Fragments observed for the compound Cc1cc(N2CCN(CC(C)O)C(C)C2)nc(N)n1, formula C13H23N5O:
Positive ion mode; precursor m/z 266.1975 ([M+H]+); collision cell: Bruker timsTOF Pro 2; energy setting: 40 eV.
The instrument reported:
mz:108.056, relInt:20 | mz:110.072, relInt:18 | mz:124.087, relInt:20 | mz:137.083, relInt:40 | mz:151.098, relInt:94 | mz:165.114, relInt:82 | mz:191.130, relInt:100 | mz:266.198, relInt:22
CCS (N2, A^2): 167.8
